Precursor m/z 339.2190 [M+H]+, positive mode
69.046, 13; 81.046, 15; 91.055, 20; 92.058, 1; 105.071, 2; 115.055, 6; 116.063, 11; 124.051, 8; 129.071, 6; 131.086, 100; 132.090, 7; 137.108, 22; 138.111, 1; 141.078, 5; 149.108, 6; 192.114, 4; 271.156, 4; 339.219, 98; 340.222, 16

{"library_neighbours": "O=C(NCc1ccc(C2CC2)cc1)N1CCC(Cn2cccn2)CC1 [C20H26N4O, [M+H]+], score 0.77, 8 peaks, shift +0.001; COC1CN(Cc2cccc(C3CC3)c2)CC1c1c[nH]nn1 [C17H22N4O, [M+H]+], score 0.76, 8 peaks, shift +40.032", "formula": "C20H26N4O", "fragments": "137.108 C8H13N2+, 131.086 C10H11+, 91.055 C7H7+", "smiles": "Cc1cccc2c1CCC2NC(=O)NCc1cnn(CC2CCC2)c1", "instrument": "Bruker timsTOF Pro 2", "collision_energy": "stepped 20/40/60 eV", "ccs": "192.9"}
